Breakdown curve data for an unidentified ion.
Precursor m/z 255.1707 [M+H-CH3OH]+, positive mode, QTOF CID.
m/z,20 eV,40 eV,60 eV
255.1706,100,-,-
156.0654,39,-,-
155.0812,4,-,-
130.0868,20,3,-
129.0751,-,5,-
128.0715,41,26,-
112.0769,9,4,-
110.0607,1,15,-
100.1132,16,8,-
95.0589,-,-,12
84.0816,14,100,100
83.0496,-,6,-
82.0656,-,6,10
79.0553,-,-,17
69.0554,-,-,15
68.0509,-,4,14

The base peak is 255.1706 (C13H23N2O3+) when the collision energy is low and 84.0816 (C5H10N+) when it is high.
FRAGMENTS	156.0654 C7H10NO3+, 130.0868 C6H12NO2+, 128.0715 C6H10NO2+, 110.0607 C6H8NO+, 100.1132 C6H14N+, 95.0589 C5H7N2+, 84.0816 C5H10N+, 82.0656 C5H8N+
FORMULA	C14H26N2O4
SMILES	CCC(CC)(CNC(=O)N1CCC(C)(C(=O)O)C1)OC
NAME	1-[(2-ethyl-2-methoxybutyl)carbamoyl]-3-methylpyrrolidine-3-carboxylic acid
